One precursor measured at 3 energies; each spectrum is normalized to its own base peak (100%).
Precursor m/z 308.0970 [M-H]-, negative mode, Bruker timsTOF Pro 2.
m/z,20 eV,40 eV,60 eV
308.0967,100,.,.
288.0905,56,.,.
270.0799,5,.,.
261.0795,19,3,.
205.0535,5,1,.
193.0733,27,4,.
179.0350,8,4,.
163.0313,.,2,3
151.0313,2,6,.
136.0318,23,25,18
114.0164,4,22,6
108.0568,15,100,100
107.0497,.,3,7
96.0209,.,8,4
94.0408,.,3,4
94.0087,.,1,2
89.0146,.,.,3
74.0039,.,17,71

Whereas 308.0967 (C13H12F2N5O2-) is the most intense fragment under gentle conditions, 108.0568 (C5H6N3-) prevails under harsh ones.
1. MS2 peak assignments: 288.0905 C13H11FN5O2-, 261.0795 C12H10FN4O2-, 193.0733 C8H9N4O2-, 114.0164 C5H2F2N-, 108.0568 C5H6N3-, 74.0039 C5N-
2. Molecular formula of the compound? C13H13F2N5O2
3. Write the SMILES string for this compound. c1n[nH]c(C2CCC(CNC(=O)c3ncc(F)cc3F)O2)n1
